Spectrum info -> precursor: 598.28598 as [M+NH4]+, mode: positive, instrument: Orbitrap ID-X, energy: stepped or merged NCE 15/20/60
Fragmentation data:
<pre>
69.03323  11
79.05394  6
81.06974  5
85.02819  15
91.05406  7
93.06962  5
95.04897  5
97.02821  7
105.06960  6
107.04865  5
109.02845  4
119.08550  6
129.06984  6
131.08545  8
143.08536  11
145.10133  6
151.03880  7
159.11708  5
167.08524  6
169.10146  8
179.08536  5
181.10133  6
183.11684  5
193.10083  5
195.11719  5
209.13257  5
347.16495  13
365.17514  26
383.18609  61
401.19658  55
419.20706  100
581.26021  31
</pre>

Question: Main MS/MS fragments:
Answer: 581.26021 C29H41O12+, 419.20706 C23H31O7+, 401.19658 C23H29O6+, 383.18609 C23H27O5+, 365.17514 C23H25O4+, 347.16495 C23H23O3+, 143.08536 C11H11+, 85.02819 C4H5O2+
Question: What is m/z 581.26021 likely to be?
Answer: C29H41O12+
Question: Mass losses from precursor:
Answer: H3N (ammonia from the adduct) to 581.26021
Question: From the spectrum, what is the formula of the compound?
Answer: C29H40O12
Question: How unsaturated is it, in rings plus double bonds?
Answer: 10
Question: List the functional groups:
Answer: alcohol; glycoside; epoxide; steroid-type tetracycle
Question: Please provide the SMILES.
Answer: CC12CCC3C(CCC4(OC5OC(CO)C(O)C(O)C5O)C5OC5CCC34O)C1(O)CC(O)C2c1ccc(=O)oc1
